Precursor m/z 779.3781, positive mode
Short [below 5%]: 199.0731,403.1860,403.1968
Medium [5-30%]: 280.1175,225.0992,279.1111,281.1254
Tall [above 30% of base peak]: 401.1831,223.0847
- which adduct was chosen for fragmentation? [2M+Na]+
- Chemical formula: C23H26N2O3
- Main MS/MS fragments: 401.1831 C23H26N2NaO3+, 281.1254 C15H18N2NaO2+, 279.1111 C15H16N2NaO2+, 225.0992 C12H14N2NaO+, 223.0847 C12H12N2NaO+, 199.0731 C11H12NaO2+
- Molecular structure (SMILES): Cc1cccc(OC(C)C(=O)N2CCCC(c3nc4ccccc4o3)C2)c1C
- Which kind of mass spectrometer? Bruker timsTOF Pro 2
- Collision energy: 60 eV
- CCS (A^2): 263.2
